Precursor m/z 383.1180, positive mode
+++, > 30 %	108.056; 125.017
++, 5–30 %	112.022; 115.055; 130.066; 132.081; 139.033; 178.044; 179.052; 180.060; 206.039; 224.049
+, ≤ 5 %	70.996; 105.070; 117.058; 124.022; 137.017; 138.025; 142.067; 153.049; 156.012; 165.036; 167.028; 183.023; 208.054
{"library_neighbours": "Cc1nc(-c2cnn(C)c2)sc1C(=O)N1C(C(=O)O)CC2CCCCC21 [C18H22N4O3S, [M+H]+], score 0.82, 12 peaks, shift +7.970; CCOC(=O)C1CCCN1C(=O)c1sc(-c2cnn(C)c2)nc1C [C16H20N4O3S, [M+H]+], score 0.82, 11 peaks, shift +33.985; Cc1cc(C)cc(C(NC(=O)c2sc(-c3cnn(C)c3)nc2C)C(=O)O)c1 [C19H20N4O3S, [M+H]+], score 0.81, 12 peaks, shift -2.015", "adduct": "[M+H]+", "neutral_mass": "382.1100", "formula": "C19H18N4O3S", "fragments": "132.081 C9H10N+, 130.066 C9H8N+, 125.017 C5H5N2S+", "smiles": "Cc1nc(-c2cnn(C)c2)sc1C(=O)N1Cc2ccccc2CC1C(=O)O", "instrument": "Bruker timsTOF Pro 2", "collision_energy": "60 eV", "ccs": "195.2"}
